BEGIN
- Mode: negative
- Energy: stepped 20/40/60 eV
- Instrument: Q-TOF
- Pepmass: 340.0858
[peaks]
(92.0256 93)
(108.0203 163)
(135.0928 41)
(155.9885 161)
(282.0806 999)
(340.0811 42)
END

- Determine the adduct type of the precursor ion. [M-H]-
- Formula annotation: C15H19NO6S
- Proposed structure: O=C(O)COc1ccc(S(=O)(=O)N2CCOCC3(CC3)C2)cc1
